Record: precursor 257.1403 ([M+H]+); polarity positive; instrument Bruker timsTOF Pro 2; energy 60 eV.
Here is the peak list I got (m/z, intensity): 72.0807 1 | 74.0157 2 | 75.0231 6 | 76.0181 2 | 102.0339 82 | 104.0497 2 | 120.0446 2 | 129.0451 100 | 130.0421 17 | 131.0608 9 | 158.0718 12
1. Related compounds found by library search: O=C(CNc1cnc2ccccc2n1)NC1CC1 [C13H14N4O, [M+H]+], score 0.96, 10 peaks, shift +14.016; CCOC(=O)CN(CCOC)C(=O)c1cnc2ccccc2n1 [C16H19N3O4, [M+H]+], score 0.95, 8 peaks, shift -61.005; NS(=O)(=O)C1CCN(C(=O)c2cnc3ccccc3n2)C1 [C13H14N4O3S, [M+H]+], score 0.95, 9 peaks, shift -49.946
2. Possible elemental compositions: C11H17FN4O2 (-2.1 ppm), C14H16N4O (+2.4 ppm), C14H24S2 (+4.2 ppm), C11H22F2O2S (+8.5 ppm); 14 CHNOPSFCl formulas within 10 ppm
3. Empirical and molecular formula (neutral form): C14H16N4O
4. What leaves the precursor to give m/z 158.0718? C5H9NO
5. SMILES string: O=C(CNc1cnc2ccccc2n1)N1CCCC1
